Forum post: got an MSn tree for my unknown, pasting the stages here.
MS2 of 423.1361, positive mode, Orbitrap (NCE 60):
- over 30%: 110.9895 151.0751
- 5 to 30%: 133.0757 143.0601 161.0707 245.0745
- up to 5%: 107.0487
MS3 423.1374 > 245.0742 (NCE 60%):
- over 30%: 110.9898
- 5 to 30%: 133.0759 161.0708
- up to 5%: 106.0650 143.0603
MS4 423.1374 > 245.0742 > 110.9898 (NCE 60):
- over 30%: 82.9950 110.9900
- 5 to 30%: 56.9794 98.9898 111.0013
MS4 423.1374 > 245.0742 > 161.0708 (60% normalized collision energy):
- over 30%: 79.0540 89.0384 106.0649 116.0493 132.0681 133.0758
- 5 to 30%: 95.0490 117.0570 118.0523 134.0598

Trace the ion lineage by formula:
C23H23N2O4S+ -(C10H10O3)-> C13H13N2OS+ -(C8H10N2)-> C5H3OS+
C23H23N2O4S+ -(C10H10O3)-> C13H13N2OS+ -(C4H4S)-> C9H9N2O+
{"adduct": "[M+H]+", "formula": "C23H22N2O4S", "smiles": "COc1ccc(CC(=O)Nc2ccc3c(c2)N(C(=O)c2cccs2)CC3)cc1OC"}
